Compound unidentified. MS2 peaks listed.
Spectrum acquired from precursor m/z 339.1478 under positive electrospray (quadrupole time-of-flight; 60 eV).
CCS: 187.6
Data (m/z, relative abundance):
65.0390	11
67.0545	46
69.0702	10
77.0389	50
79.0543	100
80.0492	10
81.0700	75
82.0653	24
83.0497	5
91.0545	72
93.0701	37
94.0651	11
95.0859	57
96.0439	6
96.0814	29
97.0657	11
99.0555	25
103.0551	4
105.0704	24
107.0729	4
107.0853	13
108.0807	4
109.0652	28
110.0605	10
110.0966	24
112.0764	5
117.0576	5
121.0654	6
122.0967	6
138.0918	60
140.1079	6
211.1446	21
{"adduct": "[M+H]+", "diagnostic_ions": "77.0389 = phenyl", "formula": "C17H23ClN2O3", "groups": "urea; benzene ring; pyrrolidine; aryl chloride", "name": "N-[2-(4-chlorophenoxy)ethyl]-8-oxa-2-azaspiro[4.5]decane-2-carboxamide", "smiles": "O=C(NCCOc1ccc(Cl)cc1)N1CCC2(CCOCC2)C1"}
